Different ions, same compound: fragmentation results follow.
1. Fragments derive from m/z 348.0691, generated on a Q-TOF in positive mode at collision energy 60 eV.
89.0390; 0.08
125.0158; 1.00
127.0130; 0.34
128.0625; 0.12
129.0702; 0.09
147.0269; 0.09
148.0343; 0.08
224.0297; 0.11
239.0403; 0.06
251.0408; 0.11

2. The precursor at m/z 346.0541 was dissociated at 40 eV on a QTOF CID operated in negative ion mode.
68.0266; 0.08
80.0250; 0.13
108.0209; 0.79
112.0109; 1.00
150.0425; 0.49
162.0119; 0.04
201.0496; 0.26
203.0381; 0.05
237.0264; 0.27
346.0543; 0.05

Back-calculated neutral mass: 347.0618 from 348.0691 as [M+H]+; 347.0614 from 346.0541 as [M-H]-.
{"formula": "C15H14ClN5OS", "fragments": "from the [M-H]- precursor, 237.0264 C11H10ClN2S-, 201.0496 C11H9N2S-, 112.0109 C4H4N2S-, 108.0209 C4H2N3O-, 80.0250 C3H2N3-", "name": "N-{5-[(2-chlorophenyl)methyl]-4-methyl-1,3-thiazol-2-yl}-2-(1H-1,2,4-triazol-1-yl)acetamide", "smiles": "Cc1nc(NC(=O)Cn2cncn2)sc1Cc1ccccc1Cl"}
